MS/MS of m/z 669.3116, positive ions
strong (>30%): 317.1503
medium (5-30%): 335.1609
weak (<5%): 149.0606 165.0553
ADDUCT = [2M+H]+
FORMULA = C17H22N2O5
RDBE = 8
SMILES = COc1ccc(CNC(=O)C2CC(=O)N(C(C)C)C2)cc1C(=O)O
NAME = 2-methoxy-5-({[5-oxo-1-(propan-2-yl)pyrrolidin-3-yl]formamido}methyl)benzoic acid
INSTRUMENT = Bruker timsTOF Pro 2
COLLISION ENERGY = 40 eV
CCS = 251.1
